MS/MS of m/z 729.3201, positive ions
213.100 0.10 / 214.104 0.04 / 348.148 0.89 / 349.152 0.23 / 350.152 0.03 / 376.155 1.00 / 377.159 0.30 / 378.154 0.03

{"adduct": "[2M+Na]+", "formula": "C19H20FN5O", "fragments": "376.155 C19H20FN5NaO+", "smiles": "c1ccc(-c2nnn(C(C(=O)Nc3cc(F)ccc3C)C(C)C)n2)cc1", "name": "N-(5-fluoro-2-methylphenyl)-3-methyl-2-(5-phenyl-2H-1,2,3,4-tetrazol-2-yl)butanamide", "instrument": "Bruker timsTOF Pro 2", "collision_energy": "40 eV", "ccs": "263.3"}
